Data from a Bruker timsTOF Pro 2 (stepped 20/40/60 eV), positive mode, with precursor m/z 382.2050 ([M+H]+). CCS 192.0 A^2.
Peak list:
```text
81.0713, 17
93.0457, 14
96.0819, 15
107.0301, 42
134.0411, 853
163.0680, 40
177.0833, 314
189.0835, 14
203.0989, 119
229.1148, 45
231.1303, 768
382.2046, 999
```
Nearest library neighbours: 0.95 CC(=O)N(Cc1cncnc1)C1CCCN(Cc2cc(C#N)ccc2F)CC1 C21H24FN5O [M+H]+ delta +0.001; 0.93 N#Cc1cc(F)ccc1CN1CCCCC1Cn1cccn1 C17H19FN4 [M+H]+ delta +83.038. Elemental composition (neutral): C21H24FN5O. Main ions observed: 231.1303 C14H16FN2+, 229.1148 C14H14FN2+, 203.0989 C12H12FN2+, 177.0833 C10H10FN2+, 163.0680 C9H8FN2+, 134.0411 C8H5FN+, 107.0301 C7H4F+. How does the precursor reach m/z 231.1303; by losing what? C7H9N3O. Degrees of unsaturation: 12. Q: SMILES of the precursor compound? CC(=O)N(Cc1cncnc1)C1CCCN(Cc2ccc(F)cc2C#N)CC1.
